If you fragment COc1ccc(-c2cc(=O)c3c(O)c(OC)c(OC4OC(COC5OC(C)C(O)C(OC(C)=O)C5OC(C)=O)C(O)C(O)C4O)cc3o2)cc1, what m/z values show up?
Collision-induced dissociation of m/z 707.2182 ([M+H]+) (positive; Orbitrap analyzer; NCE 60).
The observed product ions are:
# Peak m/z,Int.,Ion
83.049,0.03,C5H7O+
85.028,0.06,C4H5O2+
168.006,0.11,C7H4O5+
300.063,1.00,C16H12O6+
315.087,0.13,C17H15O6+
